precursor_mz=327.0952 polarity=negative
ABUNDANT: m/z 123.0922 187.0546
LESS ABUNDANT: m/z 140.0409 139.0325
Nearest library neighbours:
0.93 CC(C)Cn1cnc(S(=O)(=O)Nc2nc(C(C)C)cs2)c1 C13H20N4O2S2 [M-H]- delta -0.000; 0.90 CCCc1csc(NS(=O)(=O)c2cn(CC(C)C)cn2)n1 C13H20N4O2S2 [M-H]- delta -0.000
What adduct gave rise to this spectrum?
[M-H]-
Formula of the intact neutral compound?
C13H20N4O2S2
Ion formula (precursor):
C13H19N4O2S2-
What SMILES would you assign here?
CCc1nc(NS(=O)(=O)c2cn(CC(C)C)cn2)sc1C
Instrument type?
Bruker timsTOF Pro 2
Which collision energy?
40 eV
Collision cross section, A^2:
255.5
